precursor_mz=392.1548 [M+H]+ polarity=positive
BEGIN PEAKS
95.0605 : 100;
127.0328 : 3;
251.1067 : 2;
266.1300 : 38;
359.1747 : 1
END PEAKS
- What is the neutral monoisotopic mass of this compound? 391.1467
- Candidate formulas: C21H21N5OS (+2.2 ppm), C15H29ClF2NO4P (-4.0 ppm), C17H21N5O6 (-4.2 ppm), C14H30FNO6S2 (-6.0 ppm); 109 CHNOPSFCl formulas within 10 ppm
- Neutral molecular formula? C21H21N5OS
- Structure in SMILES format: COc1ccc(-c2nnc(SCc3nccn3C)n2-c2ccc(C)cc2)cc1
- Putative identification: 3-(4-methoxyphenyl)-5-{[(1-methyl-1H-imidazol-2-yl)methyl]sulfanyl}-4-(4-methylphenyl)-4H-1,2,4-triazole
- Which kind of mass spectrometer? Bruker timsTOF Pro 2
- Which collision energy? 40 eV
- Collision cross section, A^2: 199.3
